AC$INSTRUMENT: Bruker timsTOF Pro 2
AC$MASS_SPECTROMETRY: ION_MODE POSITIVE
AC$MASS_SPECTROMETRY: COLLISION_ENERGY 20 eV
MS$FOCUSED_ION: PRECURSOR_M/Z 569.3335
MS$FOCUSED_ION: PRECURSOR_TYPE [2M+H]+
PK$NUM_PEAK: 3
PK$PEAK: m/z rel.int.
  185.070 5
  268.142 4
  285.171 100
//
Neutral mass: 284.1637. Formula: C16H20N4O. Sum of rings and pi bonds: 9. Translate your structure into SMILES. Cc1ccccc1-n1cc(C(=O)N2CCC(N)CC2)cn1.
